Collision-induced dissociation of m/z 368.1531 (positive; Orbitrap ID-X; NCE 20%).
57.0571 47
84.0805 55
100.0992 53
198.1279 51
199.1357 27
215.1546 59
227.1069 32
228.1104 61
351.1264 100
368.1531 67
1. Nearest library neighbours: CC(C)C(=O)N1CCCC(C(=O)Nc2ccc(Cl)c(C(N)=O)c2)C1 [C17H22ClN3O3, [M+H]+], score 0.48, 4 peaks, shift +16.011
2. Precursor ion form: [M+H]+
3. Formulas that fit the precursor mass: C21H22ClN3O (+1.9 ppm), C12H23F5N3O2P (+2.8 ppm), C11H23ClFN9S (-3.1 ppm), C14H24F2N3O4P (-3.9 ppm); 35 CHNOPSFCl formulas within 5 ppm
4. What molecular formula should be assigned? C21H22ClN3O
5. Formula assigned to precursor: C21H23ClN3O+
6. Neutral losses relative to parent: H3N (ammonia) to 351.1264
7. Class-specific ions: 84.0805 = tetrahydropyridinium (piperidine type)
8. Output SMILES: N#Cc1ccc(OC2c3ccccc3CC2N2CCCC(N)C2)c(Cl)c1
